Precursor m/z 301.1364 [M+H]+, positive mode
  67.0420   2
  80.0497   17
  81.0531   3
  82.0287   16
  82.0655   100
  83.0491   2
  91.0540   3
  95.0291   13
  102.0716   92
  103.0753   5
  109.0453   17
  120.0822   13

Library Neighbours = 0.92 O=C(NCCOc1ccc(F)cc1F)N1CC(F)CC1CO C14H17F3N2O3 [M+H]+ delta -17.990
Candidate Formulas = C11H19F3N2O4 (-1.9 ppm), C14H18F2N2O3 (+1.9 ppm), C9H22ClFN6S (-2.7 ppm), C10H17FN8S (+3.4 ppm), C14H21FN2O2S (-5.5 ppm); 35 CHNOPSFCl formulas within 10 ppm
Formula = C14H18F2N2O3
Fragments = 120.0822 C5H11FNO+, 109.0453 C7H6F+, 102.0716 C5H9FN+, 95.0291 C6H4F+, 82.0655 C5H8N+, 82.0287 C4H4NO+, 80.0497 C5H6N+
Diagnostic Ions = 109.0453 = fluorobenzyl
Groups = alcohol; urea; benzene ring; pyrrolidine; aryl fluoride
Smiles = C1(F)CC(CO)N(C(=O)NCCOc2cccc(F)c2)C1
Name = 4-fluoro-N-[2-(3-fluorophenoxy)ethyl]-2-(hydroxymethyl)pyrrolidine-1-carboxamide
Instrument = Bruker timsTOF Pro 2
Collision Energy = 60 eV
Ccs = 168.5
